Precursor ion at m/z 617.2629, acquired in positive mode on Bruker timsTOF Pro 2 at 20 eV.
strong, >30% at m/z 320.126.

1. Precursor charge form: [2M+Na]+
2. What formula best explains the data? C18H19NO3
3. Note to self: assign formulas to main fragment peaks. 320.126 C18H19NNaO3+
